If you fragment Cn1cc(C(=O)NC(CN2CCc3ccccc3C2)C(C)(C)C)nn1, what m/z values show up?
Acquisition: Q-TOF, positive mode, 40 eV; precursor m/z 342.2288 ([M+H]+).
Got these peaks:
mz & height % & annotation \\
82.029 & 41 &  \\
97.077 & 21 &  \\
100.113 & 23 & C6H14N+ \\
110.035 & 28 & C4H4N3O+ \\
119.086 & 11 & C9H11+ \\
125.071 & 10 &  \\
139.062 & 12 & C5H7N4O+ \\
146.097 & 100 & C10H12N+ \\
160.113 & 22 & C11H14N+ \\
181.134 & 45 & C10H17N2O+ \\
209.140 & 45 & C10H17N4O+ \\
259.181 & 10 & C16H23N2O+ \\
